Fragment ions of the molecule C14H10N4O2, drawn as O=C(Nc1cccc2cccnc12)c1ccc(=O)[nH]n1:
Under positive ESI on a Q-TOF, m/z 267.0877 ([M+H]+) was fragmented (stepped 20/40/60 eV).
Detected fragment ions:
95.024 10
101.039 12
116.050 11
123.019 11
128.050 28
143.061 12
145.076 18
171.056 48
192.069 26
193.076 23
249.078 100
267.088 69
